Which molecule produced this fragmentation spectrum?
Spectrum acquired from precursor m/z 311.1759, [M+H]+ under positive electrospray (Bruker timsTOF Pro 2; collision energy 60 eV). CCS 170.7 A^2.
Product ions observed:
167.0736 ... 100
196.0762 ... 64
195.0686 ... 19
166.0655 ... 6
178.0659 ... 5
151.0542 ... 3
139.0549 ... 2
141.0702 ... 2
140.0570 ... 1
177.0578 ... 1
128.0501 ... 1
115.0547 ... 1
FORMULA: C19H22N2O2
GROUPS: amide, aniline nitrogen, benzene ring
SMILES: CC(NC(=O)c1ccccc1Nc1ccccc1)C1CCCO1
